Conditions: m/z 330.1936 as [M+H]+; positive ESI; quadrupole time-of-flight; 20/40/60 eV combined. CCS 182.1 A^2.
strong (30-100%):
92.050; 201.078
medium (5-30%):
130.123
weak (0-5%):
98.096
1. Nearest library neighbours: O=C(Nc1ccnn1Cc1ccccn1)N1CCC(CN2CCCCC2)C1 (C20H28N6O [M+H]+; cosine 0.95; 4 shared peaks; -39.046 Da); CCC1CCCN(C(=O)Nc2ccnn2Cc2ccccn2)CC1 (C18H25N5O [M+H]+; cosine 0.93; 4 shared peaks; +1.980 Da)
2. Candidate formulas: C9H25ClFN9O (+2.6 ppm), C17H23N5O2 (+3.5 ppm), C16H27NO6 (+7.6 ppm); 24 CHNOPSFCl formulas within 10 ppm
3. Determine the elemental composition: C17H23N5O2
4. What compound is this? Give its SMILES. COCC1CCN(C(=O)Nc2ccnn2Cc2ccccn2)CC1
